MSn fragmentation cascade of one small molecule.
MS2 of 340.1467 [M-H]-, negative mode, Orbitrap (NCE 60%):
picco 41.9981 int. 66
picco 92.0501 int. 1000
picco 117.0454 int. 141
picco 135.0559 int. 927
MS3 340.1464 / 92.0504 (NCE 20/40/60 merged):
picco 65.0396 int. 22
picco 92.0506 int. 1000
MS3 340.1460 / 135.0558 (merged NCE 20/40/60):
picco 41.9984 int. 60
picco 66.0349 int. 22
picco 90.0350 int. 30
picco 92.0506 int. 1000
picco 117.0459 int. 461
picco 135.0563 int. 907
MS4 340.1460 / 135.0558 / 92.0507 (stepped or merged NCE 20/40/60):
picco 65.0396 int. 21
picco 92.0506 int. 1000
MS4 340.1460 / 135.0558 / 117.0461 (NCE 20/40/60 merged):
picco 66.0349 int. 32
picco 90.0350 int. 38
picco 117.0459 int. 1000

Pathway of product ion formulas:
C19H19FN3O2-, minus C13H13FN2O2 gives C6H6N-
C19H19FN3O2-, minus C12H12FNO gives C7H7N2O-, minus CHNO gives C6H6N-
C19H19FN3O2-, minus C12H12FNO gives C7H7N2O-, minus H2O gives C7H5N2-
FORMULA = C19H20FN3O2
SMILES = NC(=O)c1ccc(NC(=O)N2CCCC2Cc2ccc(F)cc2)cc1
